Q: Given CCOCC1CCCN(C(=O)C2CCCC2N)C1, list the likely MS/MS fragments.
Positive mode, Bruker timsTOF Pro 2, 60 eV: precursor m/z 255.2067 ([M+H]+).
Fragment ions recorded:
M/Z RA
98.097 100
67.055 69
84.082 45
70.066 38
95.049 20
81.071 20
69.071 17
65.039 15
94.066 15
96.082 9
68.051 8
82.066 7
79.055 6
77.039 5
81.057 4
144.139 4
